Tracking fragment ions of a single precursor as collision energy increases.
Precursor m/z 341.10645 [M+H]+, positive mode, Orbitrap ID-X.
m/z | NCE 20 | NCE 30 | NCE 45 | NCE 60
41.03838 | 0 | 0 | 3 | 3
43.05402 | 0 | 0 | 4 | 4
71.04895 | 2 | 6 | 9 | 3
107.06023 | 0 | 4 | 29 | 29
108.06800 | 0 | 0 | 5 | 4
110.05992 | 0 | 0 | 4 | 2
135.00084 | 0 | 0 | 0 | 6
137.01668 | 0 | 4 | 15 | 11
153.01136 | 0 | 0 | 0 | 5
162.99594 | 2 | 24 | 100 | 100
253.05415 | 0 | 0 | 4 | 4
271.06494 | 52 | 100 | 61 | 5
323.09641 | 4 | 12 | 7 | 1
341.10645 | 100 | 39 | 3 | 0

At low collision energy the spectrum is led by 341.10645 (C17H17N4O2S+); at high energy, 162.99594 (C7H3N2OS+) takes over.
Which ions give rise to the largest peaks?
323.09641 C17H15N4OS+; 271.06494 C13H11N4OS+; 162.99594 C7H3N2OS+; 137.01668 C6H5N2S+; 107.06023 C6H7N2+
Top-ranked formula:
C17H16N4O2S
Best-matching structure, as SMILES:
CCCC(=O)Nc1ccc(NC(=O)c2ccc3nsnc3c2)cc1
